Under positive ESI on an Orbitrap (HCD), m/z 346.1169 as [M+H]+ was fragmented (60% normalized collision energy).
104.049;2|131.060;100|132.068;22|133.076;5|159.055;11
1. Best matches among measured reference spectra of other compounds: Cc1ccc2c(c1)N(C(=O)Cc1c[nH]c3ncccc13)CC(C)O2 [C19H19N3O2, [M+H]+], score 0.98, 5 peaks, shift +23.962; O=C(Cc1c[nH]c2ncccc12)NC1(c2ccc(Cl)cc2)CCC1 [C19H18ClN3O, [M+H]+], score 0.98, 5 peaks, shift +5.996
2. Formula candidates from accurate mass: C11H21ClFN3O6 (-1.9 ppm), C18H14F3N3O (+2.1 ppm), C11H22F2N3O3PS (+2.5 ppm), C9H21Cl2N7O3 (+3.9 ppm); 40 CHNOPSFCl formulas within 5 ppm
3. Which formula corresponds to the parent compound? C18H14F3N3O
4. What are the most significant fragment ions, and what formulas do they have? 159.055 C9H7N2O+; 133.076 C8H9N2+; 132.068 C8H8N2+; 131.060 C8H7N2+
5. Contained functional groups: amide; benzene ring; pyridine; trifluoromethyl
6. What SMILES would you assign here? c1(CC(=O)N2CCc3c2cccc3C(F)(F)F)c[nH]c2ncccc12
